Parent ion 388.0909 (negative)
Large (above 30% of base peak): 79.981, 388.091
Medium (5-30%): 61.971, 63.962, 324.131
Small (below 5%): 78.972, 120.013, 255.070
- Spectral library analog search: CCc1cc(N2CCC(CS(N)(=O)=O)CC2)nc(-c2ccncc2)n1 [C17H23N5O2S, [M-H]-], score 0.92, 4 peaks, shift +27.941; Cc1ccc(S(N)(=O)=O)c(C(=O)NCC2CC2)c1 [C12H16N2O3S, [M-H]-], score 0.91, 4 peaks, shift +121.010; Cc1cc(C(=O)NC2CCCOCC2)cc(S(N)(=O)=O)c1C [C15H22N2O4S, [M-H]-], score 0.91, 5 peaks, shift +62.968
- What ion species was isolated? [M-H]-
- Give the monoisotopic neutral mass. 389.0980
- Assigned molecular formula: C17H19N5O2S2
- Identify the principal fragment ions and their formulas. 255.070 C13H11N4S-; 79.981 H2NO2S-; 63.962 O2S-; 61.971 NOS-
- Give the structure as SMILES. Cc1sc2nc(-c3cccnc3)nc(N3CCC(S(N)(=O)=O)C3)c2c1C
- Instrument: Bruker timsTOF Pro 2
- Collision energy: stepped 20/40/60 eV
- CCS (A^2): 197.7
